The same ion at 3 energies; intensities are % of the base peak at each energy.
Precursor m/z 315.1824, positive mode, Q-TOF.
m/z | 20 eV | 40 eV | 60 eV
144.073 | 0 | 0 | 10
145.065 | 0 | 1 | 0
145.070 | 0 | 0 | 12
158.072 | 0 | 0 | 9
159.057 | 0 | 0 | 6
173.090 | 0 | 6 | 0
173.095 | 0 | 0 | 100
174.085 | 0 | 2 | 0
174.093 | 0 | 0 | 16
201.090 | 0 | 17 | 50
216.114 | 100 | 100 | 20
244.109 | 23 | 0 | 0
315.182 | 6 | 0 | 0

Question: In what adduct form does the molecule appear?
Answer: [M+H]+
Question: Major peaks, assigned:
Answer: 244.109 C13H14N3O2+; 216.114 C12H14N3O+
Question: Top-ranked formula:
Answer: C17H22N4O2
Question: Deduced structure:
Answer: COc1ccc(-c2cc(N(C)CC(=O)N(C)C3CC3)n[nH]2)cc1
